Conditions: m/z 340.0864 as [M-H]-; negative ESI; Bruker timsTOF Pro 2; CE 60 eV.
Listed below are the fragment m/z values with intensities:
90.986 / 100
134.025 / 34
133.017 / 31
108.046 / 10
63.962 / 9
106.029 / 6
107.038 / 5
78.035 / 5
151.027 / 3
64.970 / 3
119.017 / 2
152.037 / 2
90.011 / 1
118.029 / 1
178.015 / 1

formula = C15H19NO6S
smiles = CC(C)Oc1ccc(C(=O)O)cc1NC(=O)C1CCCS1(=O)=O
